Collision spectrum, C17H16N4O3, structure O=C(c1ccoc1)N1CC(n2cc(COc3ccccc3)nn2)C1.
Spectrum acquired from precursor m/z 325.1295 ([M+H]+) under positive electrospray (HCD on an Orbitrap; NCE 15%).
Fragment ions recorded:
95.0125:100
325.1310:12
150.0549:9
131.0490:8
203.0818:3
